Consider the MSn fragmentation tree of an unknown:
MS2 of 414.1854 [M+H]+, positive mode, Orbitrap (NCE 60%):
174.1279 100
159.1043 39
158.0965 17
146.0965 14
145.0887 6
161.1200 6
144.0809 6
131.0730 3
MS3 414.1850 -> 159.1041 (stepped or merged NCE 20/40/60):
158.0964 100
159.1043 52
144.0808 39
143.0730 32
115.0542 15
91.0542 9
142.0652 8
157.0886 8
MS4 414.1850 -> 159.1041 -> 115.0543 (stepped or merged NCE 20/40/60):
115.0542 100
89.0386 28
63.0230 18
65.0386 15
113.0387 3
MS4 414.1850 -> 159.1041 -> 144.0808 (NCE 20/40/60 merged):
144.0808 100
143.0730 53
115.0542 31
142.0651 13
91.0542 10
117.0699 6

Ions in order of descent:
C22H28N3O3S+ -(C11H15N2O3S)-> C11H13N+ -(C2H6N)-> C9H7+
C22H28N3O3S+ -(C11H15N2O3S)-> C11H13N+ -(CH3)-> C10H10N+
Composition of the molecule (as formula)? C22H27N3O3S
Structure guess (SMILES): Cc1cc(C)c2c(c1)N(CC(=O)N1c3ccc(S(N)(=O)=O)cc3CC1C)CCC2
